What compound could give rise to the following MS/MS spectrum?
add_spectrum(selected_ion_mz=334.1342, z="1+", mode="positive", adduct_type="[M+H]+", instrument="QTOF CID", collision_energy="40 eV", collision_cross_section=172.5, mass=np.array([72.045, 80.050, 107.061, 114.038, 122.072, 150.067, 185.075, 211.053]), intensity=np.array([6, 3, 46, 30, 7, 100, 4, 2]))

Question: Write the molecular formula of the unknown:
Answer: C15H19N5O2S
Question: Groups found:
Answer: urea; morpholine; thiazole; pyrimidine
Question: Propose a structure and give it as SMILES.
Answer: Cc1csc(C2CN(C(=O)NCc3ccnc(C)n3)CCO2)n1
